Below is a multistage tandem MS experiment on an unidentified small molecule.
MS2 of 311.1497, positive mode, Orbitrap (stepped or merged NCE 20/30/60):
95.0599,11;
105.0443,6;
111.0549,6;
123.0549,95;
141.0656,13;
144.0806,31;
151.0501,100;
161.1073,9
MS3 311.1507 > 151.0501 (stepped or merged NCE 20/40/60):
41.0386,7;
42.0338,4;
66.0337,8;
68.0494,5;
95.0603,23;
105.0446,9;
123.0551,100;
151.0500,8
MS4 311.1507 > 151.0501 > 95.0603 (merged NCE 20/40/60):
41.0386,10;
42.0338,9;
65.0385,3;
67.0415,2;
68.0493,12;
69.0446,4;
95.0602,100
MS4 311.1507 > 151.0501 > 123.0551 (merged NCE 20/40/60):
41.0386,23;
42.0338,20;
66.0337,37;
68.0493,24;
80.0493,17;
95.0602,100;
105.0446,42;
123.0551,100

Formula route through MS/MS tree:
C17H19N4O2+ -(C10H12N2)-> C7H7N2O2+ -(C2O2)-> C5H7N2+
C17H19N4O2+ -(C10H12N2)-> C7H7N2O2+ -(CO)-> C6H7N2O+
Q: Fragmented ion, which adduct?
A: [M+H]+
Q: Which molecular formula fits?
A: C17H18N4O2
Q: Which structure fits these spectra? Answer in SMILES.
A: Cc1ccc(=O)n(CC(=O)NCCc2c[nH]c3ccccc23)n1
